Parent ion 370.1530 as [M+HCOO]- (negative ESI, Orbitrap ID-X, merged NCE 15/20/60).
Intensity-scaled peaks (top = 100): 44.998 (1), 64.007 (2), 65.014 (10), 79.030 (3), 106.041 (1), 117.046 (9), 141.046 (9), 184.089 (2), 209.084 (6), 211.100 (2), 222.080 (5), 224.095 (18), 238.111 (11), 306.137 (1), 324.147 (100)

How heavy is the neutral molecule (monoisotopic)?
325.1539
Which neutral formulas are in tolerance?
C17H19N5O2 (+2.8 ppm), C14H23ClF3N3 (+4.7 ppm), C9H24ClN9S (-4.9 ppm); 16 CHNOPSFCl formulas within 5 ppm
Which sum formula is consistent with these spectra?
C17H19N5O2
Can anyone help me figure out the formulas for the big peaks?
324.147 C17H18N5O2-; 238.111 C13H12N5-; 224.095 C12H10N5-; 222.080 C12H8N5-; 209.084 C12H9N4-
Canonical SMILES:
Cc1nc(NCC2(O)CCOC2)c2cnn(-c3ccccc3)c2n1
